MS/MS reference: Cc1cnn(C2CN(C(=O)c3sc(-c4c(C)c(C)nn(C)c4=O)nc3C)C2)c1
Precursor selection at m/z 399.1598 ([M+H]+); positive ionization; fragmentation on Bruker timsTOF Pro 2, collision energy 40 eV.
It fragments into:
Mz:164.0821; intensity:15; assignment:C8H10N3O+ / Mz:234.0702; intensity:32; assignment:C11H12N3OS+ / Mz:236.0678; intensity:2 / Mz:262.0650; intensity:100; assignment:C12H12N3O2S+ / Mz:264.0620; intensity:6
Collision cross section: 199.8
